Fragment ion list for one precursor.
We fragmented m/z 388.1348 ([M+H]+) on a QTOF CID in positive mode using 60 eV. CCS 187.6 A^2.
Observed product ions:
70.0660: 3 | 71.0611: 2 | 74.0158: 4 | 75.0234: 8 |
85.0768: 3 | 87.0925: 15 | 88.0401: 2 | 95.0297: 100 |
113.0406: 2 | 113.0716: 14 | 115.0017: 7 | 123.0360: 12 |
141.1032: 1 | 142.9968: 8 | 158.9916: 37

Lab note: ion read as [M+H]+, so M = 388.1348 - 1.0073 = 387.1275 Da.
At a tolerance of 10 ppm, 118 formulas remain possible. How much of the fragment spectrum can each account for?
C13H23F2N3O6S -0.1 ppm, 96%
C17H18FN7OS -0.6 ppm, 99%
C11H17F4N7O4 -0.8 ppm, 100%
C12H21F3N5O4P -2.1 ppm, 100%
C16H22FN3O5S +2.9 ppm, 100%
C11H17F4N7O4 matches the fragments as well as C16H22FN3O5S; still, the formula is C16H22FN3O5S (+2.9 ppm, RDBE 7).
Subformula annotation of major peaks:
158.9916 C6H4FO2S+, loss of C10H19N3O3
142.9968 C6H4FOS+, loss of C10H19N3O4
115.0017 C5H4FS+, loss of C11H19N3O5
113.0716 C5H9N2O+, loss of C11H14FNO4S
95.0297 C6H4F+, loss of C10H19N3O5S
87.0925 C4H11N2+, loss of C12H12FNO5S
75.0234 C6H3+, loss of C10H20FN3O5S
Observed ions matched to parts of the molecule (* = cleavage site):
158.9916 *S(=O)(=O)c1ccc(F)cc1
95.0297 *c1ccc(F)cc1
87.0925 *N1CCN(*)CC1
75.0234 *c1ccc(*)cc1
All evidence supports C16H22FN3O5S with the connectivity CCOC(=O)N1CCN(C(=O)CCNS(=O)(=O)c2ccc(F)cc2)CC1.
